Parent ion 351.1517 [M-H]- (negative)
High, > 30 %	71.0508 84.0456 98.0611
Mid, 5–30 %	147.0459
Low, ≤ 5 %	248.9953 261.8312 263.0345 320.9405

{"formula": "C21H21FN2O2", "fragments": "98.0611 C5H8NO-; 84.0456 C4H6NO-; 71.0508 C4H7O-", "smiles": "O=C(CCc1c(-c2ccccc2)[nH]c2ccc(F)cc12)N1CC(CO)C1", "name": "3-(5-fluoro-2-phenyl-1H-indol-3-yl)-1-[3-(hydroxymethyl)azetidin-1-yl]propan-1-one", "instrument": "Bruker timsTOF Pro 2", "collision_energy": "60 eV", "ccs": "186.6"}
